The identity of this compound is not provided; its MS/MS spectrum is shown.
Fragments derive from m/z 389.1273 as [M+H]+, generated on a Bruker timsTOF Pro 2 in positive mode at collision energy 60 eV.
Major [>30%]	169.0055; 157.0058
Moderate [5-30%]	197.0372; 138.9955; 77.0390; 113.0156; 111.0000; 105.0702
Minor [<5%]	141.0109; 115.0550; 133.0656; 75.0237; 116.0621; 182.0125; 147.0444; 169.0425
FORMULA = C20H21ClN2O4
GROUPS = amide, aniline nitrogen, benzene ring, aryl chloride
SMILES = CNC(=O)C1CN(Cc2cc(Cl)c3c(c2)OCCCO3)c2ccccc2O1
